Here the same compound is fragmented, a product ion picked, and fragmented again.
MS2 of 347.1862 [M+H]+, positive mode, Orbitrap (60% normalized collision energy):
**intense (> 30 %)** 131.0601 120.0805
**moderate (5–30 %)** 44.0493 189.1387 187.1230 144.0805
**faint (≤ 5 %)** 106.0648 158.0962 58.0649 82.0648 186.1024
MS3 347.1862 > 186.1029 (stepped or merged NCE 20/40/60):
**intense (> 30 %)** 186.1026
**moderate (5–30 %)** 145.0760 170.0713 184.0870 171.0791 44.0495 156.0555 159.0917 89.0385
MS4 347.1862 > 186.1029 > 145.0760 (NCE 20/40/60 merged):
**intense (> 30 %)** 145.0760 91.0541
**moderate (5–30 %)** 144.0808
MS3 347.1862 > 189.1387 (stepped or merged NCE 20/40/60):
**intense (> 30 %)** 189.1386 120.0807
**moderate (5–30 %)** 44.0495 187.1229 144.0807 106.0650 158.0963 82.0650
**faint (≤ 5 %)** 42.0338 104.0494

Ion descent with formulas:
C21H23N4O+ -(C10H11NO)-> C11H12N3+ -(C2H3N)-> C9H9N2+
C21H23N4O+ -(C9H6N2O)-> C12H17N2+
{"formula": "C21H22N4O", "smiles": "O=C(Cc1ccc2[nH]ncc2c1)N1CC2CN(c3ccccc3)CC2C1"}
